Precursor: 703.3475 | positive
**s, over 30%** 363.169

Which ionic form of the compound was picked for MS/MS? [2M+Na]+
State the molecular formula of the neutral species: C20H24N2O3
MS2 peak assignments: 363.169 C20H24N2NaO3+
Which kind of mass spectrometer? Bruker timsTOF Pro 2
Energy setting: 60 eV
CCS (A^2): 268.5
